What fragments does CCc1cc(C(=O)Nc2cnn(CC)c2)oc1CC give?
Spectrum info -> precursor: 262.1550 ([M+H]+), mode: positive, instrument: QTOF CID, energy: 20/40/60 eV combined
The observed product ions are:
262.156 (100), 151.076 (89), 95.087 (8), 125.097 (7), 138.067 (3), 110.072 (3), 79.055 (3), 80.063 (2)
CCS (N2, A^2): 171.4
